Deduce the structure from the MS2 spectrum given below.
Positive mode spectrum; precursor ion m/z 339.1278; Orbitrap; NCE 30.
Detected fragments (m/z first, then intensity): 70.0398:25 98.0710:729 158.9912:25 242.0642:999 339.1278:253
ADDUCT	[M+H]+
FORMULA	C15H19FN4O2S
SMILES	CCn1cnnc1C1CCCCN1S(=O)(=O)c1ccccc1F
NAME	2-(4-ETHYL-4H-1,2,4-TRIAZOL-3-YL)-1-(2-FLUOROBENZENESULFONYL)PIPERIDINE
